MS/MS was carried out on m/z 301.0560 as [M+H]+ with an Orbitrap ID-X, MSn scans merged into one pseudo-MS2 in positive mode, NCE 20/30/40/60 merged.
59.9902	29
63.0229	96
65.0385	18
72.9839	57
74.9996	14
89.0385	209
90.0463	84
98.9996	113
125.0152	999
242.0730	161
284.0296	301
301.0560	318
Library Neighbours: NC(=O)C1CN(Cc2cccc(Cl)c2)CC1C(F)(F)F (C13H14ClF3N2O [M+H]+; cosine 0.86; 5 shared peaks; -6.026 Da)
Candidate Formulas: C16H13ClN2S (-0.2 ppm), C7H17N4O3PS2 (+2.5 ppm), C9H4F4N8 (-2.6 ppm), C12H16Cl2F2O2 (-2.7 ppm); 29 CHNOPSFCl formulas within 5 ppm
Formula: C16H13ClN2S
Rdbe: 11
Smiles: NC(=S)c1cn(Cc2ccc(Cl)cc2)c2ccccc12
